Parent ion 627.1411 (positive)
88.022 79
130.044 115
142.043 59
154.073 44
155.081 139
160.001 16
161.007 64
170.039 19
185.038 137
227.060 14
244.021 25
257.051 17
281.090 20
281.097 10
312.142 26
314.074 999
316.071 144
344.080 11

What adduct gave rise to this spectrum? [2M+H]+. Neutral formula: C11H15N5O2S2. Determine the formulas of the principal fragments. 314.074 C11H16N5O2S2+; 155.081 C7H11N2O2+; 130.044 C4H8N3S+. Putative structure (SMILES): O=c1n(C)c(CSc2nnc(NCC)s2)cc(=O)n1C. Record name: 6-({[5-(ethylamino)-1,3,4-thiadiazol-2-yl]sulfanyl}methyl)-1,3-dimethyl-1,2,3,4-tetrahydropyrimidine-2,4-dione. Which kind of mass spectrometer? Bruker timsTOF Pro 2. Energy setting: 20/40/60 eV combined. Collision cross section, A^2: 229.4.
